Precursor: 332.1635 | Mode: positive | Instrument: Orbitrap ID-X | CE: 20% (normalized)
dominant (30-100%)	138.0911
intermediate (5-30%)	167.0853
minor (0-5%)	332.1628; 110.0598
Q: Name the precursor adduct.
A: [M+H]+
Q: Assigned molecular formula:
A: C22H21NO2
Q: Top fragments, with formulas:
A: 167.0853 C13H11+, 138.0911 C8H12NO+
Q: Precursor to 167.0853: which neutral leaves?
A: C9H11NO2
Q: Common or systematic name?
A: N-(2-ethoxyphenyl)-2-(4-phenylphenyl)acetamide
Q: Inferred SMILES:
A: CCOc1ccccc1NC(=O)Cc1ccc(-c2ccccc2)cc1
